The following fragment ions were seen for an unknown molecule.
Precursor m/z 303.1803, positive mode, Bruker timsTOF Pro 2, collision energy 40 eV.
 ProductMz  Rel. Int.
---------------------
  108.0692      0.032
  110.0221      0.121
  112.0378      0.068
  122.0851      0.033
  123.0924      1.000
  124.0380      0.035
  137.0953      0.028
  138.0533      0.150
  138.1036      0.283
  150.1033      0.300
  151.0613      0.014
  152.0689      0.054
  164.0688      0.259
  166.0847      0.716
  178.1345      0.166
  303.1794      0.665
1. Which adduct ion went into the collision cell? [M+H]+
2. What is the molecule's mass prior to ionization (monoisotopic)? 302.1718
3. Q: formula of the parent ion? C14H22F3N4+
4. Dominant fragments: 166.0847 C7H11F3N+, 164.0688 C7H9F3N+, 150.1033 C8H12N3+, 138.1036 C7H12N3+, 123.0924 C7H11N2+
5. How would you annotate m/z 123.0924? C7H11N2+
6. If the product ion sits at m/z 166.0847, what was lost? C7H11N3
7. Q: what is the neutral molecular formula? C14H21F3N4
8. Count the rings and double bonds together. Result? 5
9. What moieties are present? tertiary amine, aniline nitrogen, pyrrolidine, pyrimidine, trifluoromethyl
10. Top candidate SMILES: CCc1nc(C)cc(NCC2CCN(CC(F)(F)F)C2)n1
11. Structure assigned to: 2-ethyl-6-methyl-N-{[1-(2,2,2-trifluoroethyl)pyrrolidin-3-yl]methyl}pyrimidin-4-amine
